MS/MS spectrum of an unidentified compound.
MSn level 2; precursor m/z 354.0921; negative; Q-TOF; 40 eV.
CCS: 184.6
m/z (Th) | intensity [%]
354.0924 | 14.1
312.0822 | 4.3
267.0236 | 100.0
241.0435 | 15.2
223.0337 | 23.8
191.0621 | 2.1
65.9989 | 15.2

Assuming [M-H]-, what neutral mass results? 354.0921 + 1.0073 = 355.0994 Da.
93 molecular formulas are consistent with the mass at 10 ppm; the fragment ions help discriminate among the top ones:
C16H11F2N7O +0.2 ppm, 100%
C18H17N3O3S +0.9 ppm, 100%
C10H21N5O5S2 +2.7 ppm, 100%
C13H12F3N7O2 -3.0 ppm, 100%
Candidates C18H17N3O3S and C16H11F2N7O explain the spectrum equally; C18H17N3O3S is correct (+0.9 ppm, RDBE 12).
Main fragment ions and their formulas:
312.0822 C16H14N3O2S-, loss of C2H2O
267.0236 C14H7N2O2S-, loss of morpholine (C4H9NO)
241.0435 C13H9N2OS-, loss of C5H7NO2
223.0337 C13H7N2S-, loss of C5H9NO3
65.9989 C3NO-, loss of C15H16N2O2S
Substructure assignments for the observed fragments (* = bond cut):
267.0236 *C(=O)Cc1nc2scc(-c3ccccc3)c2c(=O)[nH]1
241.0435 *Cc1nc2scc(-c3ccccc3)c2c(=O)[nH]1
These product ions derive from O=C(Cc1nc2scc(-c3ccccc3)c2c(=O)[nH]1)N1CCOCC1, molecular formula C18H17N3O3S.
